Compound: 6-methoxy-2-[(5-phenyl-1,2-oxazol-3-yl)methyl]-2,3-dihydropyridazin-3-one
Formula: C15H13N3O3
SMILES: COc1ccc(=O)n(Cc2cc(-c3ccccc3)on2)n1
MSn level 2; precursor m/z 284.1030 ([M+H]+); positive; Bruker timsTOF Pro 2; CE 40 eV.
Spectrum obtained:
strong (>30%): 80.013 [C4H2NO+] 112.040 139.050 [C6H7N2O2+]
medium (5-30%): 103.054 105.034 111.056 [C5H7N2O+]
weak (<5%): 77.039 [C6H5+] 110.024 [C5H4NO2+]
Collision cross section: 162.2
